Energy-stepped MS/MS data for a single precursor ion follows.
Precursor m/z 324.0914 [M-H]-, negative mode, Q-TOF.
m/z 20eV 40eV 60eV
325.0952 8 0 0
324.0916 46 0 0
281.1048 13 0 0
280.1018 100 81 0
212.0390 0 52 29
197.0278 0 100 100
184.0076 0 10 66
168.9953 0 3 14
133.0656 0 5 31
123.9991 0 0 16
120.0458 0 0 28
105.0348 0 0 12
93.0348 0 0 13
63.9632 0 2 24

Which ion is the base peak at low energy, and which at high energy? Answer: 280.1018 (C14H18NO3S-) and 197.0278 (C9H9O3S-), respectively.
Which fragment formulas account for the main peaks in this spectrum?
280.1018 C14H18NO3S-, 212.0390 C9H10NO3S-, 197.0278 C9H9O3S-, 184.0076 C7H6NO3S-, 168.9953 C7H5O3S-, 133.0656 C9H9O-, 123.9991 C6H4OS-, 105.0348 C7H5O-
Provide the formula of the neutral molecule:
C15H19NO5S
Structure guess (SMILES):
O=C(O)C1CCCN(S(=O)(=O)c2ccc3c(c2)CCCO3)C1
